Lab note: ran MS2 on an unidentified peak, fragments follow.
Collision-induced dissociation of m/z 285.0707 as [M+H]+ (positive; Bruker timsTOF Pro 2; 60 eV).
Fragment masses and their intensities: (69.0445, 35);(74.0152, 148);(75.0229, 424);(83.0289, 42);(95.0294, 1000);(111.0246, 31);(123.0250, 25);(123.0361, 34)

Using [M+H]+, the arithmetic 285.0707 - 1.0073 gives 284.0634 Da for M.
Taking C12H13FN2O3S from the 47 candidates at 10 ppm (+1.2 ppm error, RDBE 7).
Interpreting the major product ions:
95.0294 C6H4F+, loss of C6H10N2O3S
75.0229 C6H3+, loss of C6H11FN2O3S
74.0152 C6H2+, loss of C6H12FN2O3S
69.0445 C3H5N2+, loss of C9H9FO3S
These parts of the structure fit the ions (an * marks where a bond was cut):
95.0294 *c1ccccc1F
75.0229 *c1ccccc1*
74.0152 *c1ccccc1*
Confirmed: O=S(=O)(Cc1nc(C(C)C)no1)c1ccccc1F (C12H13FN2O3S).
